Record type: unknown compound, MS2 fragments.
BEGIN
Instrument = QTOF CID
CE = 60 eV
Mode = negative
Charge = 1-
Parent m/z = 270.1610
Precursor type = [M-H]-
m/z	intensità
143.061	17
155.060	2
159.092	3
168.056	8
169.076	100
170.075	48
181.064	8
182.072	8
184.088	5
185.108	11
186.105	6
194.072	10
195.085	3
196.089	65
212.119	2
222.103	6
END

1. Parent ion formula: C16H20N3O-
2. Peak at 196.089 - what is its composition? C12H10N3-
3. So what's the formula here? C16H21N3O
4. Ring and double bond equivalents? 8
5. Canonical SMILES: CC(C)c1ccc2ncnc(NC3CC(CO)C3)c2c1
